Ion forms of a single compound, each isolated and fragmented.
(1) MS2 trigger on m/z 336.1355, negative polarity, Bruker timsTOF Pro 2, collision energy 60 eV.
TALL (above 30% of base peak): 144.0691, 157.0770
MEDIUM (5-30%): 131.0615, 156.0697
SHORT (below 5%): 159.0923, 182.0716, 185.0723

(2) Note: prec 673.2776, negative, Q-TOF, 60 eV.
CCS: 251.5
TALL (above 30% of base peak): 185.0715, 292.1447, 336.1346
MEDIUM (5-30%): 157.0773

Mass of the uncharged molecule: 337.1428 from 336.1355 as [M-H]-, 337.1424 from 673.2776 as [2M-H]-.
FORMULA: C19H19N3O3
FRAGMENTS: from the [2M-H]- precursor, 336.1346 C19H18N3O3-; 292.1447 C18H18N3O-; 185.0715 C11H9N2O-; 157.0773 C10H9N2-
SMILES: Cc1cccc2[nH]c(CCC(=O)NCc3cccc(C(=O)O)c3)nc12
NAME: 3-{[3-(4-methyl-1H-1,3-benzodiazol-2-yl)propanamido]methyl}benzoic acid
